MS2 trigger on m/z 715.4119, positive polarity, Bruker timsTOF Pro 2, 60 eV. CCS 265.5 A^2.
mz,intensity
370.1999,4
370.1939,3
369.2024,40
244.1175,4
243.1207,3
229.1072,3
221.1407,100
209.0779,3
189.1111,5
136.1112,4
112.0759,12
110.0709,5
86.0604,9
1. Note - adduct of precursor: [2M+Na]+
2. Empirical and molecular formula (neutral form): C17H26N6O2
3. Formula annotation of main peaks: 221.1407 C11H17N4O+, 189.1111 C8H14N4Na+, 112.0759 C6H10NO+, 110.0709 C5H8N3+, 86.0604 C4H8NO+
4. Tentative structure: COC1CC(c2nc(C3CC3)n[nH]2)N(Cc2noc(C(C)(C)C)n2)C1
